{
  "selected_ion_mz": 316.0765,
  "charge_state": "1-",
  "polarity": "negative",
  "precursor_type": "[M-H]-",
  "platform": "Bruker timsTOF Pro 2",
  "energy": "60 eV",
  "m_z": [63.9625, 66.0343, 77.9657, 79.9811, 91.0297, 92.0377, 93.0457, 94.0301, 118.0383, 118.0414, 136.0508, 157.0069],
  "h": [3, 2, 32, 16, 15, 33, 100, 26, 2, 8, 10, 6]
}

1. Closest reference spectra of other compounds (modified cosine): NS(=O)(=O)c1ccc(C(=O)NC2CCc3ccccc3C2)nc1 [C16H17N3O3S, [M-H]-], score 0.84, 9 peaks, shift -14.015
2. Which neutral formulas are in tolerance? C15H15N3O3S (+1.1 ppm), C13H17FNO5P (+3.0 ppm), C11H11N9OS (+9.6 ppm); 59 CHNOPSFCl formulas within 10 ppm
3. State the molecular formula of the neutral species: C15H15N3O3S
4. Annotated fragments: 157.0069 C5H5N2O2S-; 93.0457 C5H5N2-; 92.0377 C5H4N2-; 91.0297 C5H3N2-; 79.9811 H2NO2S-; 77.9657 NO2S-; 63.9625 O2S-
5. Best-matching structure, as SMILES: NS(=O)(=O)c1ccc(C(=O)NC2CCc3ccccc32)nc1
